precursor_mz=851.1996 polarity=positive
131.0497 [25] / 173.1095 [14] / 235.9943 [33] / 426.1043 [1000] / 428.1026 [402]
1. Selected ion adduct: [2M+H]+
2. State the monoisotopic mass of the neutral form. 425.0965
3. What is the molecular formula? C22H20ClN3O2S
4. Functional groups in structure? amide, lactam, benzene ring, thiazole, aryl chloride
5. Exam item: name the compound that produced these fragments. 1-[2-(3-chlorophenyl)-4-methyl-1,3-thiazole-5-carbonyl]-7-phenyl-1,4-diazepan-5-one
6. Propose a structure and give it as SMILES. C1CNC(=O)CC(c2ccccc2)N1C(=O)c1sc(-c2cccc(Cl)c2)nc1C
7. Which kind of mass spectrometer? Bruker timsTOF Pro 2
8. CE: stepped 20/40/60 eV
9. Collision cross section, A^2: 268.7
